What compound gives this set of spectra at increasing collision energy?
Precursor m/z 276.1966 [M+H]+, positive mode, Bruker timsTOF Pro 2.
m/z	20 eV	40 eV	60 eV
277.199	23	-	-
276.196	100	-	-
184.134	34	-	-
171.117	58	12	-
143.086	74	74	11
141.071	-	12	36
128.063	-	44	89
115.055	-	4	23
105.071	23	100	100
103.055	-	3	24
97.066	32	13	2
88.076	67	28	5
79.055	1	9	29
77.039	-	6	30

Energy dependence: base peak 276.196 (C17H26NO2+) at low CE -> 105.071 (C8H9+) at high CE.
1. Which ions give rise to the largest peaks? 184.134 C10H18NO2+, 171.117 C13H15+, 143.086 C11H11+, 141.071 C11H9+, 128.063 C10H8+, 115.055 C9H7+, 105.071 C8H9+, 103.055 C8H7+
2. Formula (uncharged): C17H25NO2
3. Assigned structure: Cc1ccccc1C1(CNC(=O)C(C)C)CCOCC1
4. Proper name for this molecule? 2-methyl-N-{[4-(2-methylphenyl)oxan-4-yl]methyl}propanamide
